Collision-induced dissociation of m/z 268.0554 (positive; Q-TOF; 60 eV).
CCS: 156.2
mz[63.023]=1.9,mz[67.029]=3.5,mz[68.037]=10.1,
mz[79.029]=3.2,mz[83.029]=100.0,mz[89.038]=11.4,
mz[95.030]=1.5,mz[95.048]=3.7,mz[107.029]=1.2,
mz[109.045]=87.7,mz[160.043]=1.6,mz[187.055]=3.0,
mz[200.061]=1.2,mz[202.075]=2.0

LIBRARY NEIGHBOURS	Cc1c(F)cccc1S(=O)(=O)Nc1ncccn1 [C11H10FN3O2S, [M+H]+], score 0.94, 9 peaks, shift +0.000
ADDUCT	[M+H]+
NEUTRAL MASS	267.0478
CANDIDATE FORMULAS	C12H14NO2PS (-0.6 ppm), C19H6FN (-1.1 ppm), C13H14ClNOS (-1.3 ppm), C11H10FN3O2S (+1.3 ppm); 33 CHNOPSFCl formulas within 10 ppm
FORMULA	C11H10FN3O2S
PRECURSOR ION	C11H11FN3O2S+
DIAGNOSTIC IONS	109.045 = fluorobenzyl
GROUPS	sulfonamide; benzene ring; pyrimidine; aryl fluoride
SMILES	Cc1cc(F)cc(S(=O)(=O)Nc2ncccn2)c1
